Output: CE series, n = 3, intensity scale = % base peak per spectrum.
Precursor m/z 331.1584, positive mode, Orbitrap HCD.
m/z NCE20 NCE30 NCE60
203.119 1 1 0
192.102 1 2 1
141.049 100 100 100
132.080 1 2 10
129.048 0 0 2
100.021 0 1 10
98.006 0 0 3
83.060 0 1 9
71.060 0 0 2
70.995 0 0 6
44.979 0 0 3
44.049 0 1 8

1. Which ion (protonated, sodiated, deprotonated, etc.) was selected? [M+H]+
2. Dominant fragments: 141.049 C6H9N2S+
3. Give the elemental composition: C17H22N4OS
4. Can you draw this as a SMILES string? c1cccc2c1CN(Cc1cnc(N(C)C)s1)C(C(=O)NC)C2
